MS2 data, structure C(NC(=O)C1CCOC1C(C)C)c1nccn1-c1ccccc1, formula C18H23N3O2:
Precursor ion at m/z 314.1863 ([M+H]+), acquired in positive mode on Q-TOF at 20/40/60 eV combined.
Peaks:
103.0548 6
116.0500 3
130.0657 13
145.0767 3 C9H9N2+
156.0688 12 C10H8N2+
157.0768 100 C10H9N2+
174.1034 7 C10H12N3+
314.1871 85 C18H24N3O2+
Ion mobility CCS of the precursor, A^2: 177.9
